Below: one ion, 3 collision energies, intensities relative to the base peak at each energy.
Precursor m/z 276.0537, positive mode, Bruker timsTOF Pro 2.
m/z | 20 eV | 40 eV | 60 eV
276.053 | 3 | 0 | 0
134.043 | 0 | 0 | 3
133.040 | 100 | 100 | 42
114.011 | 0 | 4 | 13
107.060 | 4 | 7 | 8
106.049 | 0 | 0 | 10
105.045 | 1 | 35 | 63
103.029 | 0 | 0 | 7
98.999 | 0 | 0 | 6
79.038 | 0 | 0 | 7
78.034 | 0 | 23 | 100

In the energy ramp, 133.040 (C7H5N2O+) starts as the base peak and 78.034 (C5H4N+) ends as it.
ADDUCT: [M+H]+
FRAGMENTS: 133.040 C7H5N2O+; 114.011 C5H5ClN+; 105.045 C6H5N2+; 78.034 C5H4N+
FORMULA: C13H10ClN3O2
SMILES: Cn1cc(C#N)cc1C(=O)Nc1ccc(Cl)cc1O
